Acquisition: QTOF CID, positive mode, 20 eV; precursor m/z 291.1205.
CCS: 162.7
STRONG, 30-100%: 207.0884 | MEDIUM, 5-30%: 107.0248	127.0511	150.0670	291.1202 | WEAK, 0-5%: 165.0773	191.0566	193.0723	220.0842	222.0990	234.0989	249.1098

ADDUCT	[M+H]+
FORMULA	C12H14N6O3
SMILES	Cc1nc(CN(C)c2c(C#N)c(=O)n(C)c(=O)n2C)no1
